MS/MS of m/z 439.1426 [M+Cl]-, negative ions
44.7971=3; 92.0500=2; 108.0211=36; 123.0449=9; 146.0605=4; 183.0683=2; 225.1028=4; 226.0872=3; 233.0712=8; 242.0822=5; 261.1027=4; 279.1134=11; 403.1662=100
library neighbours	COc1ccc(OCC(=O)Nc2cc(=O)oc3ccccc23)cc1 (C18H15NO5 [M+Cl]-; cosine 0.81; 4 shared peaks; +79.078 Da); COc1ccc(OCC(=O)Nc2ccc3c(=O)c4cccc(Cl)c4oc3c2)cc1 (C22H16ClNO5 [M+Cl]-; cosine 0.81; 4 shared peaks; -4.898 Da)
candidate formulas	C10H27ClFN10O2P (+0.8 ppm), C24H24N2O4 (-1.0 ppm), C14H30F2N4O3S2 (+1.1 ppm), C13H26F2N4O8 (+3.3 ppm); 64 CHNOPSFCl formulas within 5 ppm
formula	C24H24N2O4
precursor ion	C24H24ClN2O4-
fragments	403.1662 C24H23N2O4-, 279.1134 C17H15N2O2-, 233.0712 C15H9N2O-, 225.1028 C14H13N2O-, 123.0449 C7H7O2-
neutral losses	ClH (hydrogen chloride) to 403.1662
name	N-benzyl-2-{[2-(4-methoxyphenoxy)propanoyl]amino}benzamide
smiles	O(c1ccc(OC)cc1)C(C)C(=O)Nc1ccccc1C(=O)NCc1ccccc1
instrument	Orbitrap ID-X, MSn scans merged into one pseudo-MS2
collision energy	merged NCE 15/20/40/60
